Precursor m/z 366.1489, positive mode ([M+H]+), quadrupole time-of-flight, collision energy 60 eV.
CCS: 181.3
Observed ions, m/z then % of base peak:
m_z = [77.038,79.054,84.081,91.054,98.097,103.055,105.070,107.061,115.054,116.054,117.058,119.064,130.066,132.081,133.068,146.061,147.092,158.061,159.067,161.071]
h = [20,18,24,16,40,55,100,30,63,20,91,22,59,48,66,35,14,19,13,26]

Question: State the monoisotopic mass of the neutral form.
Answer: 365.1409
Question: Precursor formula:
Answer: C17H24N3O4S+
Question: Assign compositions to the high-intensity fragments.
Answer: 117.058 C8H7N+, 115.054 C9H7+, 105.070 C8H9+
Question: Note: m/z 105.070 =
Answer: C8H9+
Question: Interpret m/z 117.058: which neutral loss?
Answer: C9H17N2O4S
Question: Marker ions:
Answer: 84.081 = tetrahydropyridinium (piperidine type)
Question: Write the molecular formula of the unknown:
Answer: C17H23N3O4S
Question: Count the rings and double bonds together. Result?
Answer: 8
Question: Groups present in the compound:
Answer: imide, aniline nitrogen, sulfonamide, benzene ring, piperidine
Question: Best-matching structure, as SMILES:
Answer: CC1CCCN(S(=O)(=O)Nc2ccc(C3CC(=O)NC(=O)C3)cc2)C1
